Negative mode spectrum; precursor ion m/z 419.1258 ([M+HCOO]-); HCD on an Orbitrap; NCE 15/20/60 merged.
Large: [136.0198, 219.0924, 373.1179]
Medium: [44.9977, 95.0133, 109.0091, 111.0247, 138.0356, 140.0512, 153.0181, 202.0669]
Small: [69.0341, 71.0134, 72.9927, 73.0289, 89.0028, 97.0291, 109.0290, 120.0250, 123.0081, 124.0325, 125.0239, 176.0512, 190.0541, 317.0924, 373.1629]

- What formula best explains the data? C19H19FN2O5
- Give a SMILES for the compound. c1(O)c(CN2CCC(c3noc4cc(F)ccc34)CC2)oc(CO)cc1=O
